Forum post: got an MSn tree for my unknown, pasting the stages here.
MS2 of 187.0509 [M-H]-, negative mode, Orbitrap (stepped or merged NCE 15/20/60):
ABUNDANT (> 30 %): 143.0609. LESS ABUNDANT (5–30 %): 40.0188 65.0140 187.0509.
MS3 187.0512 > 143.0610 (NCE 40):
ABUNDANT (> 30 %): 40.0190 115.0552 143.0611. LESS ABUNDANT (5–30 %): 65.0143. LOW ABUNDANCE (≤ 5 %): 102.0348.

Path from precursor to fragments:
C10H7N2O2- -(CO2)-> C9H7N2-
1. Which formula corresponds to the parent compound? C10H8N2O2
2. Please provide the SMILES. O=C(O)c1cc(-c2ccccc2)n[nH]1
